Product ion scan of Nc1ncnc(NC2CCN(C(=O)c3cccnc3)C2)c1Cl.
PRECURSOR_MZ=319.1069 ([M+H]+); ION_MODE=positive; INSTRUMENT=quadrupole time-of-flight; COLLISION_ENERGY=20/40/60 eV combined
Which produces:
DOMINANT, 30-100%: 106.0294 [C6H4NO+] 319.1078 [C14H16ClN6O+]
INTERMEDIATE, 5-30%: 78.0345 [C5H4N+] 142.0173 [C5H5ClN3+] 169.0280 [C6H6ClN4+] 197.0594 [C8H10ClN4+]
MINOR, 0-5%: 145.0282 [C4H6ClN4+] 175.0870 [C10H11N2O+] 183.0437 [C7H8ClN4+] 240.0657 [C9H11ClN5O+]
